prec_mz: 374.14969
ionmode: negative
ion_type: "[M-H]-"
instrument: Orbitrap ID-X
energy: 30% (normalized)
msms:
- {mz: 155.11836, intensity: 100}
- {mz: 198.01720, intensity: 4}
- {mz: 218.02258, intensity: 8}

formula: C17H21F4N3O2
precursor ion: C17H20F4N3O2-
fragments: 198.01720 C9H3F3NO-, 155.11836 C8H15N2O-
rdbe: 7
groups: amide; urea; benzene ring; piperidine; trifluoromethyl; aryl fluoride
smiles: CC(=O)NCC1CCN(C(=O)NCc2ccc(F)cc2C(F)(F)F)CC1
